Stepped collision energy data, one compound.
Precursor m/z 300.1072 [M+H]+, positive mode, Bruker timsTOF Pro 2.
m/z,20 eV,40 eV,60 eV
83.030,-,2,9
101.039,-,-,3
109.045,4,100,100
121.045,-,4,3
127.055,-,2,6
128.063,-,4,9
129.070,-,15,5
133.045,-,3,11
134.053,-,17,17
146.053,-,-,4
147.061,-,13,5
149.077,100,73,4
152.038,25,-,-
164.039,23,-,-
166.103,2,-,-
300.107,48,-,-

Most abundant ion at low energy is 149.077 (C10H10F+); at high energy it is 109.045 (C7H6F+).
{"fragments": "164.039 C5H10NO3S+, 152.038 C4H10NO3S+, 149.077 C10H10F+, 147.061 C10H8F+, 134.053 C9H7F+, 133.045 C9H6F+, 129.070 C10H9+, 109.045 C7H6F+", "formula": "C14H18FNO3S", "smiles": "CCS(=O)(=O)CC(=O)N1CCCC1c1cccc(F)c1"}
